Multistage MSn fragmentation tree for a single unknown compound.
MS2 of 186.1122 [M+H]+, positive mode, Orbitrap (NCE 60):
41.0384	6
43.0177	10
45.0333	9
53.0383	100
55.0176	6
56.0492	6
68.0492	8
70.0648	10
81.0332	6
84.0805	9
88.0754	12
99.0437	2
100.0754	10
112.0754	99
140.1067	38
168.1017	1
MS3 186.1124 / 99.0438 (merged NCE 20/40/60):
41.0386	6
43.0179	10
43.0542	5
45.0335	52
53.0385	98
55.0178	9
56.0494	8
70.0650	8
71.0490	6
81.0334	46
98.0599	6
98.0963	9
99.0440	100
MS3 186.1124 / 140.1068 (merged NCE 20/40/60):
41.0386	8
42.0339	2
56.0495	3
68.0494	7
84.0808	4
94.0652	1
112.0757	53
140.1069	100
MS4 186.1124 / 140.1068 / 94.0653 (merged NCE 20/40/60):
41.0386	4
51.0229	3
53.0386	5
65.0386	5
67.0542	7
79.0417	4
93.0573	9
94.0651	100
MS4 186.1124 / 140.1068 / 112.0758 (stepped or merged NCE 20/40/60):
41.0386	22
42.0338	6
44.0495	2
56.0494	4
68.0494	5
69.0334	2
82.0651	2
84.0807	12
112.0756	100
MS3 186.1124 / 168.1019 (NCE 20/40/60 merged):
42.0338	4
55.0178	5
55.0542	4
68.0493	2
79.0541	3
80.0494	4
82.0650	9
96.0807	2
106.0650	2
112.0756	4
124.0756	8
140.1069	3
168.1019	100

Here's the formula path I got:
C9H16NO3+, minus C4H9NO gives C5H7O2+
C9H16NO3+, minus CH2O2 gives C8H14NO+, minus C2H6O gives C6H8N+
C9H16NO3+, minus CH2O2 gives C8H14NO+, minus C2H4 gives C6H10NO+
C9H16NO3+, minus H2O gives C9H14NO2+
{"formula": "C9H15NO3", "class": "Organic acids and derivatives / Carboxylic acids and derivatives", "smiles": "O=C(O)C1(N2CCOCC2)CCC1"}
